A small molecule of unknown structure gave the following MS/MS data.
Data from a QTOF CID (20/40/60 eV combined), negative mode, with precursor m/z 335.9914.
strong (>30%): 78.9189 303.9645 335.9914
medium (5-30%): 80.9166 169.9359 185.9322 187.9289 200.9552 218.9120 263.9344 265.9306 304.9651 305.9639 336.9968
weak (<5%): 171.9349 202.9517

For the [M-H]- case the neutral comes to 335.9914 + 1.0073 = 336.9987 Da.
The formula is C11H16BrNO4S (+1.0 ppm, RDBE 4).
Main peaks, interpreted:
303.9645 C10H11BrNO3S-, loss of methanol (CH4O)
263.9344 C7H7BrNO3S-, loss of C4H8O
218.9120 C6H4BrO2S-, loss of C5H11NO2
169.9359 C6H3BrO-, loss of C5H12NO3S
78.9189 Br-, loss of C11H15NO4S; bromide
Which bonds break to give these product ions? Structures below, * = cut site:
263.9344 *NS(=O)(=O)c1cc(Br)ccc1OC
218.9120 *c1ccc(Br)cc1S(*)(=O)=O
169.9359 *Oc1ccc(Br)cc1*
What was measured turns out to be c1(OC)ccc(Br)cc1S(=O)(=O)NC(CC)CO, i.e. C11H16BrNO4S.
